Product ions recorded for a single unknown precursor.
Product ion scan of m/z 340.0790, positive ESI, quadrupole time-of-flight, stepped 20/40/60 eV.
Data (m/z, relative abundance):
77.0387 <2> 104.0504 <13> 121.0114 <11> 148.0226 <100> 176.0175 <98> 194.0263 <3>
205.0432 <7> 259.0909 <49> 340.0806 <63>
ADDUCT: [M+H]+
FORMULA: C14H17N3O3S2
NAME: 1-(5-methyl-1,2-benzothiazole-3-carbonyl)piperidine-3-sulfonamide
SMILES: Cc1ccc2snc(C(=O)N3CCCC(S(N)(=O)=O)C3)c2c1
